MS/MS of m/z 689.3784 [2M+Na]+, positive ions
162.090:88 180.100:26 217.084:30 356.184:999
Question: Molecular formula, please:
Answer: C19H27NO4
Question: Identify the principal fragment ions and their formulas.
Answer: 356.184 C19H27NNaO4+, 162.090 C8H13NNaO+
Question: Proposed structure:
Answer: COc1ccccc1C(C)CC(=O)N1CCCCC1CCC(=O)O
Question: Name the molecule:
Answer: 3-{1-[3-(2-methoxyphenyl)butanoyl]piperidin-2-yl}propanoic acid
Question: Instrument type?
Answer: Bruker timsTOF Pro 2
Question: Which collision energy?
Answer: 60 eV
Question: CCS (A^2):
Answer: 251.4
